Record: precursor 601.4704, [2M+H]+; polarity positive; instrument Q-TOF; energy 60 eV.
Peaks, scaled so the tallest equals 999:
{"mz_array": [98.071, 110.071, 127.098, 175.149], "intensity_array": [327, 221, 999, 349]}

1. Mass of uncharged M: 300.2314
2. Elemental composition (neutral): C18H28N4
3. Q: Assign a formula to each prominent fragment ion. 175.149 C13H19+, 127.098 C5H11N4+, 110.071 C5H8N3+, 98.071 C4H8N3+
4. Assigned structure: CC(C)(C)c1ccc(C(C)(C)NCc2nnc(C)n2C)cc1
